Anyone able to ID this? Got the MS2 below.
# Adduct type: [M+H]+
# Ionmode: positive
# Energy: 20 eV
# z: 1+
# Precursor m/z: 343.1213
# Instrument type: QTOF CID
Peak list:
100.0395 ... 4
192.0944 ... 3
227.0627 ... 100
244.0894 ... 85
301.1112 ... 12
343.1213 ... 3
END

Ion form [M+H]+; neutral M computed as 343.1213 - 1.0073 = 342.1140.
75 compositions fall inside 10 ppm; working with C19H19ClN2O2 (+1.5 ppm; RDBE 11).
Fragment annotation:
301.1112 C17H18ClN2O+, loss of ketene (C2H2O)
244.0894 C15H15ClN+, loss of C4H5NO2
227.0627 C15H12Cl+, loss of C4H8N2O2
100.0395 C4H6NO2+, loss of C15H14ClN
Proposed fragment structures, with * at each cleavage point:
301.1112 *NCC(=O)N1Cc2cc(Cl)ccc2CC1c1ccccc1
244.0894 *N1Cc2cc(Cl)ccc2CC1c1ccccc1
227.0627 *Cc1cc(Cl)ccc1CC(*)c1ccccc1
100.0395 *C(=O)CNC(C)=O
Match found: C19H19ClN2O2 / CC(=O)NCC(=O)N1Cc2cc(Cl)ccc2CC1c1ccccc1
Without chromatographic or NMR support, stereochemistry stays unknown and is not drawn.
